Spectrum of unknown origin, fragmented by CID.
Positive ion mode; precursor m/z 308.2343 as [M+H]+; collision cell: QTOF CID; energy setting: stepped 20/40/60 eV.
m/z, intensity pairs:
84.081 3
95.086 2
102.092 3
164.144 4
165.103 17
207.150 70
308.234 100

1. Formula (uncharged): C17H29N3O2
2. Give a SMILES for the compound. O=C(NC1C2CCCC1CN(C1CC1)C2)N1CCCC(O)C1
